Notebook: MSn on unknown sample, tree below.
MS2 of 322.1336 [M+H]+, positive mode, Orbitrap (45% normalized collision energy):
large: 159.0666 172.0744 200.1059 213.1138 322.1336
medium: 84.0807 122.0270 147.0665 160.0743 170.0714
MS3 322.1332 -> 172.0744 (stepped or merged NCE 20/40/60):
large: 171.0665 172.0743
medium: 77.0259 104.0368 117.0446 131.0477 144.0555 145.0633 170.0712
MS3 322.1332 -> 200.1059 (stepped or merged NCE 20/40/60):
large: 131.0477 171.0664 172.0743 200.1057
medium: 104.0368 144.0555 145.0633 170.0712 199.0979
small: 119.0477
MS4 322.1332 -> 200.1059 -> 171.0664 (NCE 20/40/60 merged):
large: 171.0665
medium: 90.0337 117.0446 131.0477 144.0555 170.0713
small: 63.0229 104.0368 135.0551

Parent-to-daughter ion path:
C14H20N5O2S+ -(C5H12NO2S)-> C9H8N4+
Formula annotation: C14H19N5O2S
Canonical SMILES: CN(C1CCCN(c2ncnc3cnccc23)C1)S(C)(=O)=O
